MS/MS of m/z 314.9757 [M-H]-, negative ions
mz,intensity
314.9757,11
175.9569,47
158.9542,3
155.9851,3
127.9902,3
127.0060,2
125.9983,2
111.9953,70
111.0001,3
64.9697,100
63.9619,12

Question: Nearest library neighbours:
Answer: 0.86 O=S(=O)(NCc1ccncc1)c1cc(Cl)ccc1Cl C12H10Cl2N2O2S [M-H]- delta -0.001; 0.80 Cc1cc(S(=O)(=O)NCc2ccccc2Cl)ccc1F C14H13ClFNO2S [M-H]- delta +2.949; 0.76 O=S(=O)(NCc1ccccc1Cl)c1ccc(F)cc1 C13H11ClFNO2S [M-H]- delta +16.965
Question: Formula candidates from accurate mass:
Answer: C12H10Cl2N2O2S (-3.3 ppm), C19H5FS2 (+4.1 ppm), C11H6F6S2 (+4.6 ppm); 43 CHNOPSFCl formulas within 5 ppm
Question: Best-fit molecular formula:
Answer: C12H10Cl2N2O2S
Question: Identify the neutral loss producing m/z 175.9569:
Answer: C7H6ClN
Question: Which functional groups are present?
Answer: sulfonamide; benzene ring; pyridine; aryl chloride
Question: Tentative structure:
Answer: O=S(=O)(NCc1ccc(Cl)cc1)c1ccc(Cl)nc1
Question: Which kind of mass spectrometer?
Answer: Orbitrap ID-X
Question: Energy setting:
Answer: NCE 45
